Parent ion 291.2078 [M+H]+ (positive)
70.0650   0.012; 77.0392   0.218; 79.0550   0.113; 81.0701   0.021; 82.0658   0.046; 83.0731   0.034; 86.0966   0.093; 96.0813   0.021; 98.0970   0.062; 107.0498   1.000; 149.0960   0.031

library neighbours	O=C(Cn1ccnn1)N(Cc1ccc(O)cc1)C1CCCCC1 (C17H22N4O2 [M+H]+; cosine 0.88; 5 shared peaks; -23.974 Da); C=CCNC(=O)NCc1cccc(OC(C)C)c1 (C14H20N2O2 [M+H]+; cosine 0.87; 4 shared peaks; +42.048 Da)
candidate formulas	C16H31ClO2 (-2.5 ppm), C17H26N2O2 (+3.8 ppm), C12H27ClN6 (+6.7 ppm), C14H30N2O2S (-7.8 ppm); 9 CHNOPSFCl formulas within 10 ppm
formula	C17H26N2O2
fragments	149.0960 C10H13O+; 107.0498 C7H7O+; 98.0970 C6H12N+; 86.0966 C5H12N+; 83.0731 C5H9N+; 82.0658 C5H8N+; 79.0550 C6H7+; 77.0392 C6H5+
groups	amide, secondary amine, benzene ring, pyrrolidine
smiles	CC(C)Oc1cccc(CC(=O)NC2CCNC2(C)C)c1
instrument	Bruker timsTOF Pro 2
collision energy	60 eV
ccs	178.9
